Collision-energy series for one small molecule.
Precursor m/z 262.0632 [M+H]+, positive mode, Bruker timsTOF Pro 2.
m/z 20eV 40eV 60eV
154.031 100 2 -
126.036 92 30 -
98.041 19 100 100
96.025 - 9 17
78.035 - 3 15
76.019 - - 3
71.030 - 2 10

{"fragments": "126.036 C6H5FNO+, 98.041 C5H5FN+, 96.025 C5H3FN+", "formula": "C12H8FN3O3", "smiles": "o1nc(-c2ccoc2)nc1Cn1cc(F)ccc1=O", "name": "5-fluoro-1-{[3-(furan-3-yl)-1,2,4-oxadiazol-5-yl]methyl}-1,2-dihydropyridin-2-one"}
